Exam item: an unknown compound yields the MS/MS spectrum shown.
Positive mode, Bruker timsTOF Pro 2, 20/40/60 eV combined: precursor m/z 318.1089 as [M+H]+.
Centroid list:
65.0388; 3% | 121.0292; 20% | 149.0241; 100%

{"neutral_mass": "317.1012", "precursor_ion": "C15H16N3O5+", "fragments": "149.0241 C8H5O3+, 121.0292 C7H5O2+", "formula": "C15H15N3O5", "rdbe": "10", "groups": "amide, benzene ring, morpholine", "smiles": "Cc1nnc(C2COCCN2C(=O)c2ccc3c(c2)OCO3)o1"}
